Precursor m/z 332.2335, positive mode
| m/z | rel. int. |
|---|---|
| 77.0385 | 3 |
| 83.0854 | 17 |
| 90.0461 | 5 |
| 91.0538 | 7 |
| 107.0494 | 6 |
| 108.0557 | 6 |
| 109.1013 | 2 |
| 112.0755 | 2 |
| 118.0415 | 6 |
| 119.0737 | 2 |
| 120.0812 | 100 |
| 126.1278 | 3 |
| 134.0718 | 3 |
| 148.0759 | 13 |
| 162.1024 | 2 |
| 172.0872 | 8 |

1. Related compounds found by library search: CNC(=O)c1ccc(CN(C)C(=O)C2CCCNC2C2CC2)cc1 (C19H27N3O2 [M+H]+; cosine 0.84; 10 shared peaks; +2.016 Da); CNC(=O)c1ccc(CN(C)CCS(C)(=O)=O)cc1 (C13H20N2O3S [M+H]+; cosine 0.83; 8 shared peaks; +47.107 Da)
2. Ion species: [M+H]+
3. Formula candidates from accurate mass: C19H29N3O2 (+0.7 ppm), C9H27F2N9O2 (+2.0 ppm), C17H34NO3P (-4.2 ppm); 12 CHNOPSFCl formulas within 10 ppm
4. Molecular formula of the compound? C19H29N3O2
5. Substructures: amide; primary amine; benzene ring
6. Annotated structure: CNC(=O)c1ccc(CN(C)C(=O)C(N)CC2CCCCC2)cc1
7. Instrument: Bruker timsTOF Pro 2
8. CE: 60 eV
9. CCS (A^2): 190.6
